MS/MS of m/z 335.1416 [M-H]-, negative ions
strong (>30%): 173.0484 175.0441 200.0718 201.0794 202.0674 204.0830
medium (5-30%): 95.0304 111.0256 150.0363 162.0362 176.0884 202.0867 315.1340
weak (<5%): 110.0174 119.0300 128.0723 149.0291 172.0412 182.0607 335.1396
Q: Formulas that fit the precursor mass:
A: C17H21FN2O4 (+1.0 ppm), C12H24F4N2O2S (-1.7 ppm), C17H24ClF3O (+6.2 ppm), C9H22F2N4O7 (+9.6 ppm); 51 CHNOPSFCl formulas within 10 ppm
Q: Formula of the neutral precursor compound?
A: C17H21FN2O4
Q: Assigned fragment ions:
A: 204.0830 C12H11FNO-; 202.0674 C12H9FNO-; 201.0794 C12H11NO2-; 200.0718 C12H10NO2-; 175.0441 C10H6FNO-; 173.0484 C10H7NO2-; 150.0363 C8H5FNO-; 95.0304 C6H4F-
Q: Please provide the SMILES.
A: O=C(C1CCCCN1C(=O)c1c(O)cccc1F)N1CCOCC1
Q: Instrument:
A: Bruker timsTOF Pro 2
Q: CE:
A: 40 eV
Q: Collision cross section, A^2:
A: 174.1
